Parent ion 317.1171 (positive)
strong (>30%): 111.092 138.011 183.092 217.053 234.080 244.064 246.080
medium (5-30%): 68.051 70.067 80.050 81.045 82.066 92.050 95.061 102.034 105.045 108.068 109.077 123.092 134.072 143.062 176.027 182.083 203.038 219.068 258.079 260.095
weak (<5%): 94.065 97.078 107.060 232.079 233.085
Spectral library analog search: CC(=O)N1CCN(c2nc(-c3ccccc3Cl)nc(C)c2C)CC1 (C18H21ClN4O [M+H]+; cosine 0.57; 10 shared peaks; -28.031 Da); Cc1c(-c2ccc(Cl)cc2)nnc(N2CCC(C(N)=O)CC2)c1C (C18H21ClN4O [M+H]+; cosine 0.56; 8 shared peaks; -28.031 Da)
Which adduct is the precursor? [M+H]+
What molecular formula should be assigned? C16H17ClN4O
So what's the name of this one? 4-[2-(2-chlorophenyl)-5,6-dimethylpyrimidin-4-yl]piperazin-2-one
Tentative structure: Cc1nc(-c2ccccc2Cl)nc(N2CCNC(=O)C2)c1C
Instrument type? Bruker timsTOF Pro 2
Collision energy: 60 eV
CCS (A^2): 175.0
